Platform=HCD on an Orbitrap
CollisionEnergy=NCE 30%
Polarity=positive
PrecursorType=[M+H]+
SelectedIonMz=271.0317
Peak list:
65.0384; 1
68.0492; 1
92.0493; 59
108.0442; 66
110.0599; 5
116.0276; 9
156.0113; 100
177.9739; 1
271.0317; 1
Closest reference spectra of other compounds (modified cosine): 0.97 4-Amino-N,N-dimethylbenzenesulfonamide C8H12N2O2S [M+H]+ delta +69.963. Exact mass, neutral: 270.0245. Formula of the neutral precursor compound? C9H10N4O2S2. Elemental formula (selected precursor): C9H11N4O2S2+. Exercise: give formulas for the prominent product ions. 156.0113 C6H6NO2S+; 116.0276 C3H6N3S+; 92.0493 C6H6N+. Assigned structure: c1(N)ccc(S(=O)(=O)Nc2nnc(C)s2)cc1. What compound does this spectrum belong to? sulfamethizole.
